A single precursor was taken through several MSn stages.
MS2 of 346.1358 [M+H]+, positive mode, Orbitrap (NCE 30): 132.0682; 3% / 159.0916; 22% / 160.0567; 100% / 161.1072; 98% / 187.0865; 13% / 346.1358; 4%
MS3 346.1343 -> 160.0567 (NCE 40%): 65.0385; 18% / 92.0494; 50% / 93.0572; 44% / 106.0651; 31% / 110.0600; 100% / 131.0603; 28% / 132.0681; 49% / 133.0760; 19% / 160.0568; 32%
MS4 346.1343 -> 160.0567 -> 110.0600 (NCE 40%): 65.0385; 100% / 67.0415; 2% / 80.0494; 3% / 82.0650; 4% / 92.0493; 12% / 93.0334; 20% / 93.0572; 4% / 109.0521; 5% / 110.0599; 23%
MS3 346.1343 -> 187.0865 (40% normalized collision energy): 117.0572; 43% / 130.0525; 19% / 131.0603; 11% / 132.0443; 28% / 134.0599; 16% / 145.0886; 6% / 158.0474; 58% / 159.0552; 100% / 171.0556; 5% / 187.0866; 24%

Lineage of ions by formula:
C18H18F2N3O2+ -(C11H10N2O)-> C7H8F2NO+ -(CF2)-> C6H8NO+
C18H18F2N3O2+ -(C7H7F2NO)-> C11H11N2O+
- What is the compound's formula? C18H17F2N3O2
- Structure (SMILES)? FC(F)Oc1ccc(NC(=O)Nc2cn(CC)c3ccccc23)cc1
